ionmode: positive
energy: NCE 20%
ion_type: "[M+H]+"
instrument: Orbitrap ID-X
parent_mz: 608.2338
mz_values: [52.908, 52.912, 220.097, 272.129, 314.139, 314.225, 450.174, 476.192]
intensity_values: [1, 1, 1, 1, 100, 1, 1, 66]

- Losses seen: C5H8O4 (an anhydropentose) to 476.192
- Suggest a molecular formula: C29H37NO13
- Propose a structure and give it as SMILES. CC(=O)N1CCc2ccc(O)c(OC3OC(COC4OCC(O)(CO)C4O)C(O)C(O)C3O)c2C1Cc1ccc(O)cc1
